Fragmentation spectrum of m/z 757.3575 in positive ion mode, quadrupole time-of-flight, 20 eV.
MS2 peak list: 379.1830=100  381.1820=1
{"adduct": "[2M+H]+", "formula": "C23H23FN2O2"}
